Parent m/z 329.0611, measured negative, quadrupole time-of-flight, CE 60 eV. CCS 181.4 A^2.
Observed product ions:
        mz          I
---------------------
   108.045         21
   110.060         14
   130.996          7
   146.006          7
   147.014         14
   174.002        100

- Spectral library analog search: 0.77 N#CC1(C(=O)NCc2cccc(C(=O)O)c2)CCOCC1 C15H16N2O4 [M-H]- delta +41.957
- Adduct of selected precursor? [M-H]-
- Formula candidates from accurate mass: C16H12ClFN4O (0.0 ppm), C16H14N2O4S (+2.9 ppm), C8H10F4N6O4 (-4.8 ppm); 93 CHNOPSFCl formulas within 10 ppm
- Which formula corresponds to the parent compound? C16H14N2O4S
- Main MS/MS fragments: 174.002 C9H4NOS-, 146.006 C8H4NS-, 130.996 C8H3S-, 110.060 C6H8NO-, 108.045 C6H6NO-
- Which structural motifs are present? carboxylic acid, amide, nitrile, benzene ring, thiophene
- Give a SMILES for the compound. N#CC1(C(=O)Nc2ccc3sc(C(=O)O)cc3c2)CCOCC1
